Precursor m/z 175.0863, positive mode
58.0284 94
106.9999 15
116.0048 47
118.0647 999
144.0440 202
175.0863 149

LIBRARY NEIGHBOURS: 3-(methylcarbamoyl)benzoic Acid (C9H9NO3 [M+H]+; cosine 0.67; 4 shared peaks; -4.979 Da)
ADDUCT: [M+H]+
CANDIDATE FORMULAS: C10H10N2O (-1.7 ppm)
FORMULA: C10H10N2O
SMILES: CNC(=O)c1cc2ccccc2[nH]1
NAME: N-methyl-1H-indole-2-carboxamide
INSTRUMENT: Orbitrap ID-X
COLLISION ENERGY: 15% (normalized)
